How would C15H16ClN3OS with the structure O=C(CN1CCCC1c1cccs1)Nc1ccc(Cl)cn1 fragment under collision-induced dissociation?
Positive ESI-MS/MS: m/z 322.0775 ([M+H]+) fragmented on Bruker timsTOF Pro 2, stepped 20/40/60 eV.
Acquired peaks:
- +++ (> 30 %): 97.0111 [C5H5S+] 129.0218 [C5H6ClN2+] 137.0426 [C8H9S+] 141.0220 [C6H6ClN2+] 166.0692 [C9H12NS+] 169.0168 [C7H6ClN2O+] 322.0785 [C15H17ClN3OS+]
